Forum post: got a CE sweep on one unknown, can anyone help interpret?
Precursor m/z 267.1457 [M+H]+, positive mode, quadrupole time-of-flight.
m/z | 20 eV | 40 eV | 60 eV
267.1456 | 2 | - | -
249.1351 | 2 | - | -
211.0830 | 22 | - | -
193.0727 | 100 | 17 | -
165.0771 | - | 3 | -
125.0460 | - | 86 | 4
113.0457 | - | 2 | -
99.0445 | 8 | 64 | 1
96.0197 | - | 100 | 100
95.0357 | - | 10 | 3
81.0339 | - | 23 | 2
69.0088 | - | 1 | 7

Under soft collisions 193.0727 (C8H9N4O2+) leads; under hard collisions 96.0197 (C3H2N3O+) leads.
1. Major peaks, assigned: 211.0830 C8H11N4O3+, 193.0727 C8H9N4O2+, 125.0460 C4H5N4O+, 99.0445 C5H7O2+, 96.0197 C3H2N3O+, 95.0357 C3H3N4+, 81.0339 C5H5O+
2. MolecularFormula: C12H18N4O3
3. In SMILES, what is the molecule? CC(C)(C)n1cnc(C(=O)NCC2(C(=O)O)CC2)n1
